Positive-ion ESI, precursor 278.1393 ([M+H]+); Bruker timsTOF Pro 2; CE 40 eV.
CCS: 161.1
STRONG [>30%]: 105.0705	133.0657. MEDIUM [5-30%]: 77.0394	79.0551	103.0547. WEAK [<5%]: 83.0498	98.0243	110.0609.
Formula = C15H19NO4
Diagnostic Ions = 77.0394 = phenyl
Smiles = Cc1cccc(C)c1C(=O)N1CCC(O)(C(=O)O)CC1
